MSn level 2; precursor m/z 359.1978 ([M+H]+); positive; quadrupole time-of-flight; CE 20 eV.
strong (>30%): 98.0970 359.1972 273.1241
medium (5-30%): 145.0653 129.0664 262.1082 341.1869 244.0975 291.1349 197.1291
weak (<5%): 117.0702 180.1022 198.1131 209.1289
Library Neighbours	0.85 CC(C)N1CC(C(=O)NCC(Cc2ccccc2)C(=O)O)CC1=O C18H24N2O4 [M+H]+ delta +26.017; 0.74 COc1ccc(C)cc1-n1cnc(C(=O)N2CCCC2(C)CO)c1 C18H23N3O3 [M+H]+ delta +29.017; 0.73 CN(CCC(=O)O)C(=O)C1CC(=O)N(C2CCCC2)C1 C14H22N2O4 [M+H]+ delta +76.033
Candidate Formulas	C11H28FN6O4P (+3.2 ppm), C20H26N2O4 (+3.5 ppm), C10H30N8O2S2 (-7.8 ppm), C10H28Cl2N10 (+8.3 ppm); 54 CHNOPSFCl formulas within 10 ppm
Formula	C20H26N2O4
Precursor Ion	C20H27N2O4+
Fragments	273.1241 C15H17N2O3+, 262.1082 C14H16NO4+, 145.0653 C10H9O+, 129.0664 C5H9N2O2+, 98.0970 C6H12N+
Groups	carboxylic acid, amide, lactam, benzene ring
Smiles	c1(CC(CNC(=O)C2CC(=O)N(C3CCCC3)C2)C(=O)O)ccccc1
